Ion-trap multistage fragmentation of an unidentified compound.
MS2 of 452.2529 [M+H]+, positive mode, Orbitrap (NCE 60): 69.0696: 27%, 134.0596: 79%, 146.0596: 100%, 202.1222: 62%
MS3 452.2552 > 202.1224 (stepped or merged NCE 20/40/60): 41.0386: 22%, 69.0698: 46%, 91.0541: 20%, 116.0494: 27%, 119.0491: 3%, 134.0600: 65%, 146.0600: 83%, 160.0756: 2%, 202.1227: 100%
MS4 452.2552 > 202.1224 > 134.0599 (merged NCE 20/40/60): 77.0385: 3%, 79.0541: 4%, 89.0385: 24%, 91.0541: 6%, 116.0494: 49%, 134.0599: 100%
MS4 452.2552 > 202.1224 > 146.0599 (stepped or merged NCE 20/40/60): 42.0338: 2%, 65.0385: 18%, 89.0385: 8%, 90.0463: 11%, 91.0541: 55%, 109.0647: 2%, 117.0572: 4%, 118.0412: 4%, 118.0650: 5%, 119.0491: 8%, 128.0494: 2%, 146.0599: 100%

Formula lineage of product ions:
C26H34N3O4+ -(C13H18N2O3)-> C13H16NO+ -(C5H8)-> C8H8NO+
C26H34N3O4+ -(C13H18N2O3)-> C13H16NO+ -(C4H8)-> C9H8NO+
{"formula": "C26H33N3O4", "smiles": "c12ccccc1CN(C(C(=O)Nc1cccc(OCCN3CCOCC3)c1)C(C)CC)C2=O"}
